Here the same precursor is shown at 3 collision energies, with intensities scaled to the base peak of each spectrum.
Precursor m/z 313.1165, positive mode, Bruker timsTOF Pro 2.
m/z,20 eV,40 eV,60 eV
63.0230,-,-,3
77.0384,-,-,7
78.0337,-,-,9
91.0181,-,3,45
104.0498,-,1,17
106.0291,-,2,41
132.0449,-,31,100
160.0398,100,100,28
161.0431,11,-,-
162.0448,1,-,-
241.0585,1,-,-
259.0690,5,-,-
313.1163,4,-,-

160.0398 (C9H6NO2+) dominates at low energy and 132.0449 (C8H6NO+) at high energy.
By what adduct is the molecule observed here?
[M+H]+
What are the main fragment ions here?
160.0398 C9H6NO2+, 132.0449 C8H6NO+, 104.0498 C7H6N+, 91.0181 C6H3O+
What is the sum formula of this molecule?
C15H15F3N2O2
Please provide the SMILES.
Cc1nc2c(C(=O)N(CC(F)(F)F)C3CCC3)cccc2o1
Common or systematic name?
N-cyclobutyl-2-methyl-N-(2,2,2-trifluoroethyl)-1,3-benzoxazole-4-carboxamide
